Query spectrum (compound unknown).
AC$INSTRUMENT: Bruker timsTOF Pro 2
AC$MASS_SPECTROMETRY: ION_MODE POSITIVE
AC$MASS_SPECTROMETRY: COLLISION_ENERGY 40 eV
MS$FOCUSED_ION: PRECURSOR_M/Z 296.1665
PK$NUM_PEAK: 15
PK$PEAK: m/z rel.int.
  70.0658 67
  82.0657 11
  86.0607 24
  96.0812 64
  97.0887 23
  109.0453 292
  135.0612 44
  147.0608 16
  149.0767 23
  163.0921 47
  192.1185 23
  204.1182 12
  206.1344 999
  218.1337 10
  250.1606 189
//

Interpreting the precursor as [M+H]+ gives M = 296.1665 - 1.0073, i.e. 295.1592 Da.
Accurate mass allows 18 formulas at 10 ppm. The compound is C16H22FNO3 (+2.9 ppm, 6 rings plus double bonds).
Fragment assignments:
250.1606 C15H21FNO+, loss of formic acid (or H2O + CO) (CH2O2)
206.1344 C13H17FN+, loss of C3H6O3
109.0453 C7H6F+, loss of C9H17NO3; fluorobenzyl
96.0812 C6H10N+, loss of C10H13FO3
70.0658 C4H8N+, loss of C12H15FO3
Annotation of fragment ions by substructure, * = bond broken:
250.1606 *C(C)(O)CN1CCC(Cc2ccc(F)cc2)CC1
206.1344 *CN1CCC(Cc2ccc(F)cc2)CC1
109.0453 *Cc1ccc(F)cc1
So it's CC(O)(CN1CCC(Cc2ccc(F)cc2)CC1)C(=O)O, which fits C16H22FNO3.
